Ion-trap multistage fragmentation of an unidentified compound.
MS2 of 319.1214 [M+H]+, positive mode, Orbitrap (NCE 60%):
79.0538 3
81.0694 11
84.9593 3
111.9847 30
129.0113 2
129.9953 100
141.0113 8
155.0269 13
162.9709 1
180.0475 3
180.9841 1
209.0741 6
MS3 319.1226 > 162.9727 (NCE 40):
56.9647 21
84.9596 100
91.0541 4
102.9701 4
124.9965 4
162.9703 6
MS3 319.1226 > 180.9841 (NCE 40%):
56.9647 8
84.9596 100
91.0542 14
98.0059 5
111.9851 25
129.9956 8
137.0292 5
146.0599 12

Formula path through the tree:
C15H19N4O2S+ -(C8H18N3)-> C7HNO2S+
Formula: C15H18N4O2S
Smiles: Cc1cnc(OCC2CCCN(C(=O)c3cscn3)C2)nc1
